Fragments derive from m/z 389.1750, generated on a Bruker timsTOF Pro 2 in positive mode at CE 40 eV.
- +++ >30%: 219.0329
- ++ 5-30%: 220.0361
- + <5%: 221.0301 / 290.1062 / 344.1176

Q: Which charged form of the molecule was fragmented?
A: [M+H]+
Q: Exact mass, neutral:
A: 388.1666
Q: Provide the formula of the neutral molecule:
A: C20H25ClN4O2
Q: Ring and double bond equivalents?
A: 10
Q: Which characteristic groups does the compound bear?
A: amide; tertiary amine; benzene ring; piperazine; pyrazole; aryl chloride
Q: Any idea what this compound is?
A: 9-[1-(3-chlorophenyl)-5-methyl-1H-pyrazole-4-carbonyl]-6-ethyl-2-oxa-6,9-diazaspiro[4.5]decane
Q: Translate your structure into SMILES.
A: c1(C)c(C(=O)N2CCN(CC)C3(CCOC3)C2)cnn1-c1cccc(Cl)c1
